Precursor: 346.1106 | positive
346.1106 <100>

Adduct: [M+H]+
Formula: C16H13F2N5O2
Precursor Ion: C16H14F2N5O2+
Instrument: Orbitrap ID-X
Collision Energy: 20% (normalized)
